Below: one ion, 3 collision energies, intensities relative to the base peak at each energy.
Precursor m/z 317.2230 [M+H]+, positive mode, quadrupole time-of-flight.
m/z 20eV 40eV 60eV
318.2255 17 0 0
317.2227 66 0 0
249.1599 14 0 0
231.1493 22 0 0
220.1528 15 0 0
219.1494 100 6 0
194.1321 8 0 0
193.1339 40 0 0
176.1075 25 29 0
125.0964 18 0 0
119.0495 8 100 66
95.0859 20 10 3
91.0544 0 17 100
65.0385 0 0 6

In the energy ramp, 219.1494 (C13H19N2O+) starts as the base peak and 91.0544 (C7H7+) ends as it.
Major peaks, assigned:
249.1599 C14H21N2O2+, 231.1493 C14H19N2O+, 219.1494 C13H19N2O+, 193.1339 C11H17N2O+, 176.1075 C11H14NO+, 125.0964 C8H13O+, 119.0495 C8H7O+, 95.0859 C7H11+
What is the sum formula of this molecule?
C19H28N2O2
Identity:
3-[({5-oxaspiro[3.5]nonan-8-yl}amino)methyl]-N-propylbenzamide
Which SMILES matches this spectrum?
CCCNC(=O)c1cccc(CNC2CCOC3(CCC3)C2)c1
